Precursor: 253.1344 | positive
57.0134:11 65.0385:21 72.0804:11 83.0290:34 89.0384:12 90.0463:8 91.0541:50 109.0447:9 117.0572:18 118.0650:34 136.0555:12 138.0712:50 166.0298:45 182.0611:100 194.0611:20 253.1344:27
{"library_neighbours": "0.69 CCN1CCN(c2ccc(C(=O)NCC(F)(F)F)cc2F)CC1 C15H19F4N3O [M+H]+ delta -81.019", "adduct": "[M+H]+", "neutral_mass": "252.1274", "formula": "C13H17FN2O2", "precursor_ion": "C13H18FN2O2+", "smiles": "CCN1CCN(c2ccc(C(=O)O)cc2F)CC1", "instrument": "Orbitrap ID-X, MSn scans merged into one pseudo-MS2", "collision_energy": "NCE 20/40/45/60 merged"}
